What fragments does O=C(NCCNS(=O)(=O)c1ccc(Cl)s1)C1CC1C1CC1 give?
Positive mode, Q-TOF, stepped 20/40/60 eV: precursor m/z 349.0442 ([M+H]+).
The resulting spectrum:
Large:
81.0704, 79.0547, 109.0652
Medium:
240.9868, 151.1233, 349.0447, 77.0390, 180.9181
CCS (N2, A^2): 180.8
